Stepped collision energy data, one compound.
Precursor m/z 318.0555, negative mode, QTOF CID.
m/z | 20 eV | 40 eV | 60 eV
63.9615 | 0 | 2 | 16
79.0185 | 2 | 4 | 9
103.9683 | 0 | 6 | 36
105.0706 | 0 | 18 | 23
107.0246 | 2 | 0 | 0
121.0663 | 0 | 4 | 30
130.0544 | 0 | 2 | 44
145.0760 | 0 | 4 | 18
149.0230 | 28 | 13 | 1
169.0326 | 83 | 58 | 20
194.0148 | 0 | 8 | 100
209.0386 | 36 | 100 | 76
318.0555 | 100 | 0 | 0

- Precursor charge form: [M-H]-
- Major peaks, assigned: 169.0326 C8H9O2S-, 105.0706 C8H9-, 63.9615 O2S-
- Deduce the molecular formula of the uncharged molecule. C14H13N3O4S
- Identify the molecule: 3-ethyl-N-[5-(furan-2-yl)-1,3,4-oxadiazol-2-yl]benzene-1-sulfonamide
- Structure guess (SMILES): CCc1cccc(S(=O)(=O)Nc2nnc(-c3ccco3)o2)c1
